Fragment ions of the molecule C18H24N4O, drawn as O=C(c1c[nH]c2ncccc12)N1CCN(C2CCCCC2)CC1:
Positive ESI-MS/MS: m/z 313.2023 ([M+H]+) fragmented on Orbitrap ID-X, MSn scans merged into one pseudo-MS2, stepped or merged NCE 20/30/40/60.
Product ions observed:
large (over 30%) | 55.0542	87.0915	145.0395	169.1699	313.2025
medium (5 to 30%) | 44.0495	83.0854	117.0446
